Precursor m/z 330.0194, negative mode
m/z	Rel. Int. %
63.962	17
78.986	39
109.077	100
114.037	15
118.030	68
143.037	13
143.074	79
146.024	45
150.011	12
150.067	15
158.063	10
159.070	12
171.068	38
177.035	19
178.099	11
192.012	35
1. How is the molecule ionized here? [M-H]-
2. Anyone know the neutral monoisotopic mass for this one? 331.0281
3. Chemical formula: C13H14ClNO5S
4. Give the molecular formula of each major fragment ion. 159.070 C10H9NO-, 78.986 CH3O2S-, 63.962 O2S-
5. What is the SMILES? CS(=O)(=O)c1ccc(Cl)c(C(=O)N(CC(=O)O)C2CC2)c1
6. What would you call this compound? 2-[1-(2-chloro-5-methanesulfonylphenyl)-N-cyclopropylformamido]acetic acid
7. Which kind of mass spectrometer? Bruker timsTOF Pro 2
8. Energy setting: 60 eV
9. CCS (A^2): 243.4
